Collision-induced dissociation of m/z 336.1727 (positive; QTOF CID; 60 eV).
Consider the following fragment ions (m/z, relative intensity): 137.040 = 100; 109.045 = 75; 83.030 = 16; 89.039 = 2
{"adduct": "[M+H]+", "fragments": "137.040 C8H6FO+; 109.045 C7H6F+", "formula": "C17H22FN3O3", "smiles": "COCCN1C(=O)NC2CN(C(=O)c3cc(C)ccc3F)CCC21"}
